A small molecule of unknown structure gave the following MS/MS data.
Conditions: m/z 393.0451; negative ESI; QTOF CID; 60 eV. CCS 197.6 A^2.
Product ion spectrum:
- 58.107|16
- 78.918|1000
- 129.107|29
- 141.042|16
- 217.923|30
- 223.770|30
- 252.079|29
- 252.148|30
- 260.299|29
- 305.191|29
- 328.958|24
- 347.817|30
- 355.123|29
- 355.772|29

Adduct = [M-H]-
Formula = C17H19BrN2O4
Smiles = O=C(O)c1cc(Br)cc(C(=O)NC2CCN(C(=O)C3CC3)CC2)c1
